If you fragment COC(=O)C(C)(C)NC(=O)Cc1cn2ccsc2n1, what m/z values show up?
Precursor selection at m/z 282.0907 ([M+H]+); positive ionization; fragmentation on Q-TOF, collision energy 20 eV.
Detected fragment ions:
30-100%: 165.013 [C7H5N2OS+]	222.070 [C10H12N3OS+]	282.092 [C12H16N3O3S+]. 5-30%: 137.017 [C6H5N2S+]	164.028 [C7H6N3S+]	250.065 [C11H12N3O2S+].
